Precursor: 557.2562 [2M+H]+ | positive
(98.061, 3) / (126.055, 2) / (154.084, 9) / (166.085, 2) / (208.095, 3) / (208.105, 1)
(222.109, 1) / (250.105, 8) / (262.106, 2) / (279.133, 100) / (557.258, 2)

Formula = C12H17F3N2O2
Smiles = FC(F)(F)C1CCCN(C(=O)C2CCC(=O)NC2)C1
Name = 5-[3-(trifluoromethyl)piperidine-1-carbonyl]piperidin-2-one
Instrument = Bruker timsTOF Pro 2
Collision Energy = 20/40/60 eV combined
Ccs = 212.2
